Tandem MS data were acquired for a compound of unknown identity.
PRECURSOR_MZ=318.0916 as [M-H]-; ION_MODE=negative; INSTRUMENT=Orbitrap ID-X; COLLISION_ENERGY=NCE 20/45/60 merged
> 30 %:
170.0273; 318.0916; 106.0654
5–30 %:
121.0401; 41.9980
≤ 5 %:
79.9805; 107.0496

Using [M-H]-, the arithmetic 318.0916 + 1.0073 gives 319.0989 Da for M.
Taking C15H17N3O3S from the 31 candidates at 5 ppm (-0.6 ppm error, RDBE 9).
Product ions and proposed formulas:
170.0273 C7H8NO2S-, loss of C8H8N2O
121.0401 C6H5N2O-, loss of C9H11NO2S
79.9805 H2NO2S-, loss of C15H14N2O
41.9980 CNO-, loss of C14H16N2O2S; cyanate
Possible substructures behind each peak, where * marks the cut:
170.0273 *NS(=O)(=O)c1ccc(C)cc1
121.0401 *NC(=O)c1ccccn1
79.9805 *NS(*)(=O)=O
Compound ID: N-(2-{[(4-methylphenyl)sulfonyl]amino}ethyl)-2-pyridinecarboxamide; molecular formula C15H17N3O3S; SMILES n1ccccc1C(=O)NCCNS(=O)(=O)c1ccc(C)cc1
